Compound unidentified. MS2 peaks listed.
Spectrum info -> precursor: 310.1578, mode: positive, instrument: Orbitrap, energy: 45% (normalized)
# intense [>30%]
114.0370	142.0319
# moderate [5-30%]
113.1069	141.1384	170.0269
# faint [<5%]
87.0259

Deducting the [M+H]+ adduct from the precursor gives 310.1578 - 1.0073 = 309.1505 Da.
For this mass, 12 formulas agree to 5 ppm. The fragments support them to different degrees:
C10H24ClN7S +0.9 ppm, 41%
C15H23N3O2S -1.9 ppm, 100%
C8H20FN9OS +3.1 ppm, 89%
C8H23N9S2 -4.1 ppm, 41%
Checked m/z 170.0269 again - fits C7H8NO2S+ under C15H23N3O2S, nothing fits under C8H20FN9OS.
In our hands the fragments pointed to C15H23N3O2S: -1.9 ppm, RDBE 6.
So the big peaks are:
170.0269 C7H8NO2S+, loss of C8H16N2
142.0319 C6H8NOS+, loss of C9H16N2O
141.1384 C8H17N2+, loss of C7H7NO2S
114.0370 C5H8NS+, loss of C10H16N2O2
113.1069 C6H13N2+, loss of C9H11NO2S
Possible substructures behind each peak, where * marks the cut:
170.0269 *C(=O)Cn1c(C)c(C)sc1=O
142.0319 *Cn1c(C)c(C)sc1=O
141.1384 *N1CCC(N2CCCC2)C1
The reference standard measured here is 3-(2-{[1,3'-bipyrrolidin]-1'-yl}-2-oxoethyl)-4,5-dimethyl-2,3-dihydro-1,3-thiazol-2-one, C15H23N3O2S, Cc1sc(=O)n(CC(=O)N2CCC(N3CCCC3)C2)c1C.
